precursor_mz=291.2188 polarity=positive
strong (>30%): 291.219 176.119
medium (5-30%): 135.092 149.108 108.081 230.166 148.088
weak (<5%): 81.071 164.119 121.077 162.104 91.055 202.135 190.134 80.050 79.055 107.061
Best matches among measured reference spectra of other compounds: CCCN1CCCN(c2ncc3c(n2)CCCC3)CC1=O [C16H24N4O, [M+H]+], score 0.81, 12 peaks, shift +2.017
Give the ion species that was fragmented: [M+H]+
Give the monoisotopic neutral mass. 290.2107
Formulas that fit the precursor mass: C16H26N4O (+3.0 ppm), C15H31ClN2O (-3.3 ppm), C16H34S2 (+4.6 ppm); 8 CHNOPSFCl formulas within 10 ppm
Predicted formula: C16H26N4O
Which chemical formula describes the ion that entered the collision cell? C16H27N4O+
Note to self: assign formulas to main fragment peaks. 230.166 C14H20N3+; 176.119 C10H14N3+; 149.108 C9H13N2+; 135.092 C8H11N2+; 108.081 C7H10N+
Structure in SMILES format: Cc1nc2c(c(N3CCC(NCCO)CC3)n1)CCCC2
Which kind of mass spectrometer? Bruker timsTOF Pro 2
CE: 20/40/60 eV combined
